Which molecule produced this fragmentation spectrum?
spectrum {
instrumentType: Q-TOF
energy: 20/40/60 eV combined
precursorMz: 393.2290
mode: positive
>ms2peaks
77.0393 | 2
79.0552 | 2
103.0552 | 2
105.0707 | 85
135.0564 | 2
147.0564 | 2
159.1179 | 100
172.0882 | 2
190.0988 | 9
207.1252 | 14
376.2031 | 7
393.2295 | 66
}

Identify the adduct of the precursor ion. [M+H]+. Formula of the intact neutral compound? C23H28N4O2. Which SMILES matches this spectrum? Cc1cccc(C2(C(=O)N3CCN(c4ncccc4C(N)=O)CC3)CCCC2)c1. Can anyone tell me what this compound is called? 2-{4-[1-(3-methylphenyl)cyclopentanecarbonyl]piperazin-1-yl}pyridine-3-carboxamide.
